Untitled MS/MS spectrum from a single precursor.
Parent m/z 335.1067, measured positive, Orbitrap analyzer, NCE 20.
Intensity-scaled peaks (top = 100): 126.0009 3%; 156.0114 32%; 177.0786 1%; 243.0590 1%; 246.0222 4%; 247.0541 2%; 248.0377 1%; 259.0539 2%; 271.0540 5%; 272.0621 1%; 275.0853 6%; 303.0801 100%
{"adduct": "[M+H]+", "formula": "C16H18N2O4S", "name": "6-methoxy-4-[4-(methoxymethyl)-1,3-thiazole-5-carbonyl]-2-methyl-3,4-dihydro-2H-1,4-benzoxazine", "smiles": "COCc1ncsc1C(=O)N1CC(C)Oc2ccc(OC)cc21"}
